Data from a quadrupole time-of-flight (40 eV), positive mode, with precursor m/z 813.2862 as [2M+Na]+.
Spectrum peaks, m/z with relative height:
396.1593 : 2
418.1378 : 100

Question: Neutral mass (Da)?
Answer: 395.1481
Question: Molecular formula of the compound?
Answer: C21H21N3O5
Question: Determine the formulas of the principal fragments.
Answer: 418.1378 C21H21N3NaO5+
